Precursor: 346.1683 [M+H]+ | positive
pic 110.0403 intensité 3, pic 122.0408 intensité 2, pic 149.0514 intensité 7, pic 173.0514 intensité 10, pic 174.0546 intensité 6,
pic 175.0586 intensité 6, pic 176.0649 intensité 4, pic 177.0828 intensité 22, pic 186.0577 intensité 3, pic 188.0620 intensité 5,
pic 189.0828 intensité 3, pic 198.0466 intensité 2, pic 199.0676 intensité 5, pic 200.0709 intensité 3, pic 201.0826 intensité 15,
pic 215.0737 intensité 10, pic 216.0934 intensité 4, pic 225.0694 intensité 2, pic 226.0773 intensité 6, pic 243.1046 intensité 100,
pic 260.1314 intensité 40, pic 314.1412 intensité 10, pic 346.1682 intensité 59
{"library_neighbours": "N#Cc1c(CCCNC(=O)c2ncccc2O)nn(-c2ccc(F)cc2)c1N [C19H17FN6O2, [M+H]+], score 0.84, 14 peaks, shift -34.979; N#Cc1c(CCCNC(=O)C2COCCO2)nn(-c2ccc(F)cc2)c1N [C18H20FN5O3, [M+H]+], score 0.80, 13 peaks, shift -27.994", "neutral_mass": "345.1601", "formula": "C17H20FN5O2", "fragments": "314.1412 C16H17FN5O+; 260.1314 C13H15FN5+; 243.1046 C13H12FN4+; 226.0773 C13H9FN3+; 215.0737 C11H8FN4+; 201.0826 C12H10FN2+; 199.0676 C12H8FN2+; 173.0514 C10H6FN2+", "rdbe": "10", "groups": "amide; methoxy; nitrile; benzene ring; pyrazole; aryl fluoride", "smiles": "c1(-n2nc(CCCNC(=O)CCOC)c(C#N)c2N)ccc(F)cc1", "instrument": "Bruker timsTOF Pro 2", "collision_energy": "20/40/60 eV combined", "ccs": "186.4"}
